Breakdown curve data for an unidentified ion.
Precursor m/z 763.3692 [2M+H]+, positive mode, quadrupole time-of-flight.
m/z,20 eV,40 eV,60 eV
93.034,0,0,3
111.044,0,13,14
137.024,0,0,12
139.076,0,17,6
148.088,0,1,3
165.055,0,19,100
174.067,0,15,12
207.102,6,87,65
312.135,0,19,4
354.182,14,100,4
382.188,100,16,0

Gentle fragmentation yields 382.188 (C20H24N5O3+) as the main ion, while stronger fragmentation makes 165.055 (C9H9O3+) the main ion.
Question: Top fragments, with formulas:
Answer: 382.188 C20H24N5O3+; 207.102 C12H15O3+; 165.055 C9H9O3+; 139.076 C8H11O2+
Question: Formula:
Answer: C20H23N5O3
Question: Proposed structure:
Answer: CCCOc1ccc(C(=O)Nc2cc(-n3cnnn3)ccc2C)cc1OCC
Question: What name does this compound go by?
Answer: 3-ethoxy-N-[2-methyl-5-(1H-1,2,3,4-tetrazol-1-yl)phenyl]-4-propoxybenzamide
